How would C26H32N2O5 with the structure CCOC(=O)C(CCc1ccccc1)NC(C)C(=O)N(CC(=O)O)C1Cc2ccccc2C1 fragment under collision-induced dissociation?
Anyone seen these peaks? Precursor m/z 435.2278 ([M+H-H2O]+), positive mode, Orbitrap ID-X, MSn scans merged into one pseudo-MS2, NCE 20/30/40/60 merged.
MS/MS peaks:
mz,intensity
44.049,39
56.049,36
65.038,96
72.044,38
84.044,41
91.054,407
115.054,405
117.070,999
129.066,264
245.128,579
361.191,34
389.186,35
